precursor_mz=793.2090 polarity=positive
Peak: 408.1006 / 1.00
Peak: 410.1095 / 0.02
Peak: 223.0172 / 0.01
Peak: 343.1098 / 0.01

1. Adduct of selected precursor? [2M+Na]+
2. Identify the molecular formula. C19H19N3O4S
3. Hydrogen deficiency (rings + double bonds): 12
4. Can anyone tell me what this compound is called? 3-methanesulfonyl-N-[1-(3-methoxyphenyl)cyclopropyl]imidazo[1,5-a]pyridine-1-carboxamide
5. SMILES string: COc1cccc(C2(NC(=O)c3nc(S(C)(=O)=O)n4ccccc34)CC2)c1
6. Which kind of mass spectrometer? Bruker timsTOF Pro 2
7. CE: 60 eV
8. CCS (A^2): 255.3
